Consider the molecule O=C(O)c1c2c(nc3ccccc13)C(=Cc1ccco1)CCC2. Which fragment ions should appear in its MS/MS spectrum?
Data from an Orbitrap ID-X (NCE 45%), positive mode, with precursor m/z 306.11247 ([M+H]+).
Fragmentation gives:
(81.03329 : 0.20) (232.11244 : 0.19) [C17H14N+] (234.09166 : 0.17) [C16H12NO+] (262.08652 : 0.18) [C17H12NO2+] (276.10226 : 0.43) [C18H14NO2+] (278.11792 : 1.00) [C18H16NO2+] (288.10233 : 0.21) [C19H14NO2+] (306.11264 : 0.68) [C19H16NO3+]
